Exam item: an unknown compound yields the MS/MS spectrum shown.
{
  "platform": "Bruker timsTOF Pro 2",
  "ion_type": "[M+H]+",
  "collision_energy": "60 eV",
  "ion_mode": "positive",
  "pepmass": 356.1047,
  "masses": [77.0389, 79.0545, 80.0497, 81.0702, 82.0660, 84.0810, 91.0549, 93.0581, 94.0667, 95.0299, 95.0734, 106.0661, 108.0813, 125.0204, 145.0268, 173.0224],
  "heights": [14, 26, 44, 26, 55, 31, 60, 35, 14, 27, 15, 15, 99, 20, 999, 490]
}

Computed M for [M+H]+: 356.1047 - 1.0073 = 355.0974
Accurate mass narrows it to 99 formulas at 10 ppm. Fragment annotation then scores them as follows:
C15H15F2N3O5 -1.6 ppm, 100%
C18H14FN3O4 +1.7 ppm, 100%
C16H16F3N3OS +2.3 ppm, 100%
Fragment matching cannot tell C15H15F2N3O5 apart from C16H16F3N3OS; the correct formula is C16H16F3N3OS (+2.3 ppm, RDBE 9).
Product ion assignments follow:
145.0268 C7H4F3+, loss of C9H13N3OS
84.0810 C5H10N+, loss of C11H7F3N2OS; tetrahydropyridinium (piperidine type)
82.0660 C5H8N+, loss of C11H9F3N2OS
Which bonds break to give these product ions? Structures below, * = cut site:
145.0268 *c1ccc(C(F)(F)F)cc1
84.0810 *C1CCNCC1
82.0660 *C1CCNCC1
Output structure O=C(Nc1ncc(C2CCNCC2)s1)c1ccc(C(F)(F)F)cc1, formula C16H16F3N3OS.
